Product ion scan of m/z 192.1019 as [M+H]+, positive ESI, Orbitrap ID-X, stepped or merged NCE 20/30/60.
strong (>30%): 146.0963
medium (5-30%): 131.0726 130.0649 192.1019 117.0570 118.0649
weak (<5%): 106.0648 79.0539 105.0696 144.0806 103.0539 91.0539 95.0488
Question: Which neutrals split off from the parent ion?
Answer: CH2O2 (formic acid (or H2O + CO)) to 146.0963; C3H6O2 (C3H6O2 (methyl acetate or propionic acid)) to 118.0649
Question: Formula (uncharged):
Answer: C11H13NO2
Question: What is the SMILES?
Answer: CC1CC(C(=O)O)c2ccccc2N1
Question: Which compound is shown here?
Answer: 2-methyl-1,2,3,4-tetrahydroquinoline-4-carboxylic acid
